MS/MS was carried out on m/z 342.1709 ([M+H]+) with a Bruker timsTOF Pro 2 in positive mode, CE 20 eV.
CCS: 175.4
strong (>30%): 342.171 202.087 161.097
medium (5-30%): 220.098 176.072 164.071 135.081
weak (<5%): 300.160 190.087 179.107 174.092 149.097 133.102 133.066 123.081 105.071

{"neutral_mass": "341.1627", "precursor_ion": "C20H24NO4+", "formula": "C20H23NO4", "name": "7-[3-(3-ethylphenoxy)-2-hydroxypropoxy]-1,2,3,4-tetrahydroquinolin-2-one", "smiles": "C(Oc1cccc(CC)c1)C(O)COc1ccc2c(c1)NC(=O)CC2"}
